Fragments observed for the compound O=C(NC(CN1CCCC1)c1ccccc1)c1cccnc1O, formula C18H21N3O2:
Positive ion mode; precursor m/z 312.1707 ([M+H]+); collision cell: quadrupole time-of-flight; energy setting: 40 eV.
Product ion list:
|Peak m/z|Relative|label|
|---:|---:|---:|
|103.0551|0.17|C8H7+|
|105.0707|0.16|C8H9+|
|120.0815|0.25|C8H10N+|
|121.0404|0.66|C6H5N2O+|
|122.0242|0.78|C6H4NO2+|
|132.0820|0.07|C9H10N+|
|174.1283|1.00|C12H16N+|
|241.0981|0.07|C14H13N2O2+|
Collision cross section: 176.2
